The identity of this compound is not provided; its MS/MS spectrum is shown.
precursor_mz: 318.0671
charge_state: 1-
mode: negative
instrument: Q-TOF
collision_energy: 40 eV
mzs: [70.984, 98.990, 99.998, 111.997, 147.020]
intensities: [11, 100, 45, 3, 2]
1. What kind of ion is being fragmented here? [M-H]-
2. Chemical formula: C13H13N5O3S
3. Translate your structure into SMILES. COc1ccc(-c2noc(CSc3nnc[nH]3)n2)cc1OC
